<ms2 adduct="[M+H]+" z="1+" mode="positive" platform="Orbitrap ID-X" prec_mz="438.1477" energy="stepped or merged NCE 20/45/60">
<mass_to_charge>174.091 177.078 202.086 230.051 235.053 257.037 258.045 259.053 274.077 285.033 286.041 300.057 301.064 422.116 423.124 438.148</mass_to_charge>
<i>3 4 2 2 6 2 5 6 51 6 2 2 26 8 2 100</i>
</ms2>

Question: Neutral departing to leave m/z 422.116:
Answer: CH4
Question: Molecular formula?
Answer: C23H23N3O4S
Question: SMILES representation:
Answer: CCOc1ccccc1NC(=O)Cc1csc2nc(-c3ccc(OC)c(OC)c3)cn12
Question: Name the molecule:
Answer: 2-[6-(3,4-DIMETHOXYPHENYL)IMIDAZO[2,1-B][1,3]THIAZOL-3-YL]-N-(2-ETHOXYPHENYL)ACETAMIDE
